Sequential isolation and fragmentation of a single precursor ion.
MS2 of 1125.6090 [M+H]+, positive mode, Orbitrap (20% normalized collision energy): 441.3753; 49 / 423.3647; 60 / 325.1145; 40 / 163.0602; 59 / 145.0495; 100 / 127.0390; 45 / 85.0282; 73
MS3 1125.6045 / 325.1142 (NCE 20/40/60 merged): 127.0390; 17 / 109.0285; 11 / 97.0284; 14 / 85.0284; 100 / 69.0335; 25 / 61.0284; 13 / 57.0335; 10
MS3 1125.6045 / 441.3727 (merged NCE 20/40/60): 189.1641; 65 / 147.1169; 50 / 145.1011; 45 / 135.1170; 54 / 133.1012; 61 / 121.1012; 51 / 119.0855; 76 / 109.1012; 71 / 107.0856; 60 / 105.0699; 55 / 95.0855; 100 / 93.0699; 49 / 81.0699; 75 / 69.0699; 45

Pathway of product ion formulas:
C54H93O24+, minus C42H72O14 gives C12H21O10+
{"formula": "C54H92O24", "class": "Lipids and lipid-like molecules > Steroids and steroid derivatives > Steroidal glycosides", "np_class": "Terpenoids / Triterpenoids / Cucurbitane triterpenoids", "smiles": "CC(CCC(OC1OC(CO)C(O)C(O)C1OC1OC(CO)C(O)C(O)C1O)C(C)(C)O)C1CCC2(C)C3CC=C4C(CCC(OC5OC(COC6OC(CO)C(O)C(O)C6O)C(O)C(O)C5O)C4(C)C)C3(C)C(O)CC12C", "name": "Mogroside IV", "reported_from": "Siraitia grosvenorii, Siraitia siamensis"}
